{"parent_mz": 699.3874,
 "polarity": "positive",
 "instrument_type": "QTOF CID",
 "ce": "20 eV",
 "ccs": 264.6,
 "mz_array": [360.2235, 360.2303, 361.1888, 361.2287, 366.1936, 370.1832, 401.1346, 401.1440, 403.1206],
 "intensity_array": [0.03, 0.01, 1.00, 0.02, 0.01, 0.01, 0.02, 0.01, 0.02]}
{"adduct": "[2M+Na]+", "formula": "C21H26N2O2"}
